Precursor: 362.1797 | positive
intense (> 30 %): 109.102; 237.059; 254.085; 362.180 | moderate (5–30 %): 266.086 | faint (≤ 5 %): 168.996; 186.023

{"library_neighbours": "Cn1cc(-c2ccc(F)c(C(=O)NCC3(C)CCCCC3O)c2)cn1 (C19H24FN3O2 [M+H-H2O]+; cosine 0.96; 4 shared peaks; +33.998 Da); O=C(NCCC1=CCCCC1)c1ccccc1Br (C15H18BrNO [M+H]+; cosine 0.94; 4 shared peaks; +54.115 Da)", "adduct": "[M+H]+", "formula": "C20H27NO3S", "fragments": "266.086 C13H16NO3S+; 254.085 C12H16NO3S+; 237.059 C12H13O3S+; 186.023 C7H8NO3S+; 109.102 C8H13+", "smiles": "O=C(NCC1(C2CC2)CCC1)c1ccc(S(=O)(=O)C2CCCC2)cc1", "instrument": "Bruker timsTOF Pro 2", "collision_energy": "20 eV", "ccs": "196.5"}
